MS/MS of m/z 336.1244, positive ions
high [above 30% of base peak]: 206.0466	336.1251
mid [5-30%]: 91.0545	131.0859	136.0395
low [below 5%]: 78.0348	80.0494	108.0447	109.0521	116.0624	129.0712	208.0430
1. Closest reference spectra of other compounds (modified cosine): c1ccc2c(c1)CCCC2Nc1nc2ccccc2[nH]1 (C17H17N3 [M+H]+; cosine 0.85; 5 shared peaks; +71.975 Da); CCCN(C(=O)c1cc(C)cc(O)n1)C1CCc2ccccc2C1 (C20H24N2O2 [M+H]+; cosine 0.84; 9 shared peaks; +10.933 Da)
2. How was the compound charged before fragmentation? [M+Na]+
3. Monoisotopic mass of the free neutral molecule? 313.1348
4. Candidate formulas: C15H23NO4S (+1.3 ppm), C15H21ClFN3O (-1.7 ppm), C11H22F2N3O3P (-4.8 ppm), C13H26ClFNO2P (-7.0 ppm); 33 CHNOPSFCl formulas within 10 ppm
5. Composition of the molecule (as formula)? C15H23NO4S
6. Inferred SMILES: O=S(=O)(CC(COC)OC)NC1CCCc2ccccc21
7. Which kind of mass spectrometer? Bruker timsTOF Pro 2
8. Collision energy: 20/40/60 eV combined
9. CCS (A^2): 177.2
